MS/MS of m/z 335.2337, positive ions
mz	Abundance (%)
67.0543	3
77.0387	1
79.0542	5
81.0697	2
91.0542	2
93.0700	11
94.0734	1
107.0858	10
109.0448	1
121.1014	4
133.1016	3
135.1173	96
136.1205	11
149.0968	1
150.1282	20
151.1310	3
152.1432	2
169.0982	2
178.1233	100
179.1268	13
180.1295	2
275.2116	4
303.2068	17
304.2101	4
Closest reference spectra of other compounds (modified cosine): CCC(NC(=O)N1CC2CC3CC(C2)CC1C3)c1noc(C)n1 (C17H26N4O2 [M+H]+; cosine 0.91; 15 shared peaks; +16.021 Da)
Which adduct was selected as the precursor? [M+H]+
MONOISOTOPIC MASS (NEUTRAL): 334.2256
What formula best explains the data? C19H30N2O3
Peak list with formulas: 303.2068 C18H27N2O2+; 178.1233 C11H16NO+; 150.1282 C10H16N+; 135.1173 C10H15+; 121.1014 C9H13+; 107.0858 C8H11+; 93.0700 C7H9+; 79.0542 C6H7+
Name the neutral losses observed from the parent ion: CH4O (methanol) to 303.2068
Putative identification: methyl 1-[({4-azatricyclo[4.3.1.1,3,8]undecane-4-carbonyl}amino)methyl]cyclopentane-1-carboxylate
Suggested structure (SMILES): N(CC1(C(=O)OC)CCCC1)C(=O)N1CC2CC3CC(C2)CC1C3
Instrument: Bruker timsTOF Pro 2
CE: 40 eV
CCS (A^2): 185.6
